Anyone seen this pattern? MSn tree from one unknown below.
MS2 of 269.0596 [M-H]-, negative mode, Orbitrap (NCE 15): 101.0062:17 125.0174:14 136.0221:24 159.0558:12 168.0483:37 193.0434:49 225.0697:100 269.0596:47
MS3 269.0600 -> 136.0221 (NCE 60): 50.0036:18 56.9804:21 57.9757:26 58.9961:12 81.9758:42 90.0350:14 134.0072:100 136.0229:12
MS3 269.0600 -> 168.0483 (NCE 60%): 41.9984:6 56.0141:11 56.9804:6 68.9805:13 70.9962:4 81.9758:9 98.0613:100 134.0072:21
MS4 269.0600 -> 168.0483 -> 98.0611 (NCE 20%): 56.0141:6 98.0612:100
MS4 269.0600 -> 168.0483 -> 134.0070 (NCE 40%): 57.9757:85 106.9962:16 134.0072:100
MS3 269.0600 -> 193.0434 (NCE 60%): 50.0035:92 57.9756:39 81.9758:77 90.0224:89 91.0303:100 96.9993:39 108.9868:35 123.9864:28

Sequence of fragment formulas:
C11H13N2O4S- -(C2H4O3)-> C9H9N2OS-
Molecular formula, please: C11H14N2O4S
Inferred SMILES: COc1nscc1CN(C)C(=O)C1(C(=O)O)CC1
